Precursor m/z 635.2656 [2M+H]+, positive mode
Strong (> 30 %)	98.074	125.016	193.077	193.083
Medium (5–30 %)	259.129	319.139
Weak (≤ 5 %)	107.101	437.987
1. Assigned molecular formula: C17H20ClN3O
2. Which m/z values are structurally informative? 125.016 = chlorobenzyl
3. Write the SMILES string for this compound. c1cnc(CNC(=O)C2(c3cccc(Cl)c3)CCCCC2)[nH]1
4. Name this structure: 1-(3-chlorophenyl)-N-[(1H-imidazol-2-yl)methyl]cyclohexane-1-carboxamide
5. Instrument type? Bruker timsTOF Pro 2
6. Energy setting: 60 eV
7. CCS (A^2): 243.1
